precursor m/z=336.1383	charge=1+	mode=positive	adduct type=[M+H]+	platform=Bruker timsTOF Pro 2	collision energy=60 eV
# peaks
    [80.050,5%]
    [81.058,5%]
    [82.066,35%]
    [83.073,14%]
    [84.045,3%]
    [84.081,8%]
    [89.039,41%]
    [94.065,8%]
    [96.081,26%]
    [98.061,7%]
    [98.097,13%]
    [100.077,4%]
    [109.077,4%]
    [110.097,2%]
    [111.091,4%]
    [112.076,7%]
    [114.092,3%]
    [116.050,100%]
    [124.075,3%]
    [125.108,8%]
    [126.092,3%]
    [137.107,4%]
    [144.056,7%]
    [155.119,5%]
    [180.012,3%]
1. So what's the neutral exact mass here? 335.1304
2. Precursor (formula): C16H22N3O3S+
3. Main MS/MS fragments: 116.050 C8H6N+, 89.039 C7H5+, 82.066 C5H8N+
4. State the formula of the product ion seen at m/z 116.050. C8H6N+
5. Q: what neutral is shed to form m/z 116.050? C8H16N2O3S
6. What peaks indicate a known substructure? 84.081 = tetrahydropyridinium (piperidine type)
7. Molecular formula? C16H21N3O3S
8. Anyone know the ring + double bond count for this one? 8
9. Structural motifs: tertiary amine; nitrile; sulfonamide; benzene ring; piperidine; morpholine
10. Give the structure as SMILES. Cc1cc(S(=O)(=O)N2CCOC3CCN(C)CC32)ccc1C#N
